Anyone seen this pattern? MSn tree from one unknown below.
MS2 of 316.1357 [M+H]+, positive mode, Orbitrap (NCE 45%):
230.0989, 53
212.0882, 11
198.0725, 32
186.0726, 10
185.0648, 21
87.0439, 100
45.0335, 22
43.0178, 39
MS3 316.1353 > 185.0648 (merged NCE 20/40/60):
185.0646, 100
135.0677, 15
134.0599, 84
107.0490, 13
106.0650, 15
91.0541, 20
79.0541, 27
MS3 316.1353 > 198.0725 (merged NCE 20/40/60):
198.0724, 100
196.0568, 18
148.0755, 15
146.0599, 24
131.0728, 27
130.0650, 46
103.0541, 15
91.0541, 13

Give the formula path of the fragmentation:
C15H20F2NO4+ -(C6H11O3)-> C9H9F2NO+
C15H20F2NO4+ -(C5H10O3)-> C10H10F2NO+
From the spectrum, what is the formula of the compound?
C15H19F2NO4
Suggested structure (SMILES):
C1C(c2ccc(OC(F)F)cc2)OCCN1CCCC(=O)O
